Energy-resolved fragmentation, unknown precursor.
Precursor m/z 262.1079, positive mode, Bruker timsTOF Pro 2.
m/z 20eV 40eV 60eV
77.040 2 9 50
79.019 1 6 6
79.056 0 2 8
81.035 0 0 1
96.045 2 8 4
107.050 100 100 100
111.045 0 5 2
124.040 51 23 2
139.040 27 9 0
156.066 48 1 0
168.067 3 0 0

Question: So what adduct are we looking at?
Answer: [M+H]+
Question: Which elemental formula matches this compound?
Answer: C14H15NO4
Question: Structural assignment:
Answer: COCc1ccc(C(=O)NCc2ccc(O)cc2)o1
Question: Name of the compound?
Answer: N-[(4-hydroxyphenyl)methyl]-5-(methoxymethyl)furan-2-carboxamide
